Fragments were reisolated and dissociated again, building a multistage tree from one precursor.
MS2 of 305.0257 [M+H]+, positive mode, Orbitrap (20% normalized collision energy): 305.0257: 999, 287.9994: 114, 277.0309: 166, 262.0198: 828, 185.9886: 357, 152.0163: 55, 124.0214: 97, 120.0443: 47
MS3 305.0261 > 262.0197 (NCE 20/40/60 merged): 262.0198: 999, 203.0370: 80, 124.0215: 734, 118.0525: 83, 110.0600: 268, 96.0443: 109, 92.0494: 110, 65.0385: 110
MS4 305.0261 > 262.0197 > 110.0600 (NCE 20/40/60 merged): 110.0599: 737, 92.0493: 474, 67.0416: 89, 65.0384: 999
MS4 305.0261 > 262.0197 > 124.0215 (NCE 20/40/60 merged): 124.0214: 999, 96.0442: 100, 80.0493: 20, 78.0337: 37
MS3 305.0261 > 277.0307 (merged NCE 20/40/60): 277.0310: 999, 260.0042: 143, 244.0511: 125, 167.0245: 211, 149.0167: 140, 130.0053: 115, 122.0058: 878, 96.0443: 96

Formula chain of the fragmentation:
C13H10ClN4OS+ -(CHNO)-> C12H9ClN3S+ -(C6H3ClN2)-> C6H6NS+
C13H10ClN4OS+ -(CO)-> C12H10ClN4S+
Formula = C13H9ClN4OS
Smiles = O=c1nc(SCc2ccccn2)nc2ccc(Cl)cn12
